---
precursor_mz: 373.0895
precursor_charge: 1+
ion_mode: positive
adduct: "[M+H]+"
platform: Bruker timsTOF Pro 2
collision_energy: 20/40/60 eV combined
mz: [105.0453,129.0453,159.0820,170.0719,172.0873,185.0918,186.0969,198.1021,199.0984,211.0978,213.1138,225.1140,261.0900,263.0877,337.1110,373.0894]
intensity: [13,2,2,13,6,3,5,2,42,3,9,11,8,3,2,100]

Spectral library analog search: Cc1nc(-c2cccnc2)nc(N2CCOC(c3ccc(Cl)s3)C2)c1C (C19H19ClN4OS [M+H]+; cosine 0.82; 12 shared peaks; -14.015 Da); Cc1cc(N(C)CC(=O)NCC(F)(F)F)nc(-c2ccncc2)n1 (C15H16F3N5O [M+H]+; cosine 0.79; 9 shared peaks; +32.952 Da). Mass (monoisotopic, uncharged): 372.0812. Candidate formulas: C18H17ClN4OS (+2.9 ppm), C11H11F3N10S (-5.0 ppm), C15H14F6O4 (+7.0 ppm); 161 CHNOPSFCl formulas within 10 ppm. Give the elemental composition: C18H17ClN4OS. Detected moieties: pyridine, morpholine, thiophene, pyrimidine, aryl chloride. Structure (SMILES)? Cc1cc(N2CCOC(c3ccc(Cl)s3)C2)nc(-c2cccnc2)n1.
